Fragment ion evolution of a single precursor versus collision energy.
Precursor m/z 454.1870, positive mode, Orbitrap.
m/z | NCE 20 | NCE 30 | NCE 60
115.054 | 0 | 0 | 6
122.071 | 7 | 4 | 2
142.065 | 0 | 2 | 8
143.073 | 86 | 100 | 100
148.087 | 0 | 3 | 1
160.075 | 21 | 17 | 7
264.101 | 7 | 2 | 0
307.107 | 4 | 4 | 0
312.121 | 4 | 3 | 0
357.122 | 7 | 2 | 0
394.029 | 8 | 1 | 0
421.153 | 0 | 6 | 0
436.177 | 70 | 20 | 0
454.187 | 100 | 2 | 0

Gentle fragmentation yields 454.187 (C26H24N5O3+) as the main ion, while stronger fragmentation makes 143.073 (C10H9N+) the main ion.
adduct: [M+H]+
formula: C26H23N5O3
smiles: COc1ccc(NC(=O)c2cc(C)nc3cc(C)nn23)cc1OCc1ccc2ccccc2n1
